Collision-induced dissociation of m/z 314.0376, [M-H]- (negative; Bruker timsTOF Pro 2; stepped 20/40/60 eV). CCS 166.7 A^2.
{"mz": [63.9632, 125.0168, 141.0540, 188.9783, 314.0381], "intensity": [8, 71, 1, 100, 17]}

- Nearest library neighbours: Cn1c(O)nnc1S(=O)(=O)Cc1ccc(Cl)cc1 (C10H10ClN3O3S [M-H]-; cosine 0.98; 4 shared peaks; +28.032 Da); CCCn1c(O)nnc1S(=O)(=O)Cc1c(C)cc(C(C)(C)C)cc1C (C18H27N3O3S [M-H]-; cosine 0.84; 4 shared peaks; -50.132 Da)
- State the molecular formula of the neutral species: C12H14ClN3O3S
- Which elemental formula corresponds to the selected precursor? C12H13ClN3O3S-
- Proposed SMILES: CCCn1c(O)nnc1S(=O)(=O)Cc1ccc(Cl)cc1
